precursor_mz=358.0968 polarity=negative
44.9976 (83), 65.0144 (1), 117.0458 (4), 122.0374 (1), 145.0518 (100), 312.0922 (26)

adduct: [M+HCOO]-
candidate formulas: C11H20FNO6S (-3.0 ppm), C15H15N5OS (-3.6 ppm), C16H21Cl2NO (-4.5 ppm); 24 CHNOPSFCl formulas within 5 ppm
formula: C15H15N5OS
fragments: 312.0922 C15H14N5OS-, 145.0518 C7H5N4-
smiles: c1cc(CC(=O)NCCn2ccc(-c3cnccn3)n2)cs1
instrument: Orbitrap ID-X, MSn scans merged into one pseudo-MS2
collision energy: NCE 15/20/40/60 merged
